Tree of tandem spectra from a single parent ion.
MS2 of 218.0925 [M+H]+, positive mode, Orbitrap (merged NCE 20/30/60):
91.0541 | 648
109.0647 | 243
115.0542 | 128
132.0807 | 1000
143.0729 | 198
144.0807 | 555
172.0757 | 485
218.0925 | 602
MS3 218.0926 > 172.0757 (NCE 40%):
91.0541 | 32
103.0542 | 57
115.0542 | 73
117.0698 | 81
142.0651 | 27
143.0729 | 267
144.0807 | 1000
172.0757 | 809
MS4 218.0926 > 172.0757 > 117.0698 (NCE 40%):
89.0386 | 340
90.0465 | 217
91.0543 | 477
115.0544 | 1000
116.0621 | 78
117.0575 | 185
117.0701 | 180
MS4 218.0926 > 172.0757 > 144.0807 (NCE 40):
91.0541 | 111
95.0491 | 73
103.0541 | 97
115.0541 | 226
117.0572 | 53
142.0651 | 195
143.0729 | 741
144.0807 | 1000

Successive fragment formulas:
C11H12N3O2+ -(H2N2O)-> C11H10NO+ -(C2HNO)-> C9H9+
C11H12N3O2+ -(H2N2O)-> C11H10NO+ -(CO)-> C10H10N+
- Based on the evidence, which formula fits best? C11H11N3O2
- Deduced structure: Cc1cccc(-n2nnc(C(=O)O)c2C)c1
